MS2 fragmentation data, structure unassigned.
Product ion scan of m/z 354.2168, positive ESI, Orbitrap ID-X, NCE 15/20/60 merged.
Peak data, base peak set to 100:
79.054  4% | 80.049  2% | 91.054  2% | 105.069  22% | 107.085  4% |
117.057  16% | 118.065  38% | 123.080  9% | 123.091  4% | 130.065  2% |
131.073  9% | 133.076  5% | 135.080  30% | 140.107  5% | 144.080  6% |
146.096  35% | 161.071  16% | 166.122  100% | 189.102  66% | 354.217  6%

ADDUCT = [M+H]+
FORMULA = C21H27N3O2
SMILES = c1c(C)ccc(OC)c1CN(C)C(=O)NCC1(c2ccccn2)CCC1
